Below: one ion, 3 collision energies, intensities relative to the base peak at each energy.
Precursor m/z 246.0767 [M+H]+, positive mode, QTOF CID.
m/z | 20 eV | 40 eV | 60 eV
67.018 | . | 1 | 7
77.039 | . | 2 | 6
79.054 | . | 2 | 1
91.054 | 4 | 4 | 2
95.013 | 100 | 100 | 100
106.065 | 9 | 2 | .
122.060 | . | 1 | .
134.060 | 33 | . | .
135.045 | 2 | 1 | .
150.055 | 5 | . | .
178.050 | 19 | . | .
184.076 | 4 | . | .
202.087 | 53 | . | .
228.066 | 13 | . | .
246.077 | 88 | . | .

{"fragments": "228.066 C13H10NO3+; 202.087 C12H12NO2+; 178.050 C9H8NO3+; 134.060 C8H8NO+; 95.013 C5H3O2+", "formula": "C13H11NO4", "smiles": "Cc1cc(NC(=O)c2ccoc2)ccc1C(=O)O"}
